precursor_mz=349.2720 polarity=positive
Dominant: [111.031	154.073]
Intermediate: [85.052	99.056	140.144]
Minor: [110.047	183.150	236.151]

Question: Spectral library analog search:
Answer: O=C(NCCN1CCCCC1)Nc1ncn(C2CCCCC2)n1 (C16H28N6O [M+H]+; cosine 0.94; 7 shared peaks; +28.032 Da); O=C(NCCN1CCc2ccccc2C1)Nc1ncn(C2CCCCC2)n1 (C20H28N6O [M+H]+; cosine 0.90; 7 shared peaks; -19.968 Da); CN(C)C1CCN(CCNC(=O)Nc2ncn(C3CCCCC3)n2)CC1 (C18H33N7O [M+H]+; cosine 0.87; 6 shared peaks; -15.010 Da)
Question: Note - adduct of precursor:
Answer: [M+H]+
Question: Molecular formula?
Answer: C18H32N6O
Question: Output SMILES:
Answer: CCC1CCCCN1CCNC(=O)Nc1ncn(C2CCCCC2)n1
Question: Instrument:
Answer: Bruker timsTOF Pro 2
Question: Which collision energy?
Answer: 60 eV
Question: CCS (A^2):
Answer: 194.8
